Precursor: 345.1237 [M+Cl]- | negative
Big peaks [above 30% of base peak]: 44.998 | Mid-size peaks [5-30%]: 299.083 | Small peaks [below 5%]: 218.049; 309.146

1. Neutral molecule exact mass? 310.1542
2. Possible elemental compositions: C16H18N6O (+0.3 ppm), C13H27O6P (-0.7 ppm), C8H19F5N6O (+0.8 ppm), C14H27ClO5 (-1.3 ppm); 17 CHNOPSFCl formulas within 5 ppm
3. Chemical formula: C16H18N6O
4. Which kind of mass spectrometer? Orbitrap ID-X
5. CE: NCE 20%
